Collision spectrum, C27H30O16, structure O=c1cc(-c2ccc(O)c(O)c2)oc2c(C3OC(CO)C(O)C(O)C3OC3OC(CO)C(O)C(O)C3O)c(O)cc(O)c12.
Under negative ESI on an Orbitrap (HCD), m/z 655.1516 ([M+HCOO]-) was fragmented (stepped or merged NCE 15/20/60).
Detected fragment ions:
(309.0393) 999
(327.0500) 534
(609.1461) 159
(297.0395) 156
(299.0551) 114
(357.0607) 113
(298.0472) 81
(285.0393) 63
(59.0132) 50
(339.0503) 44
(133.0290) 33
(284.0314) 33
(175.0028) 25
(311.0551) 23
(71.0132) 20
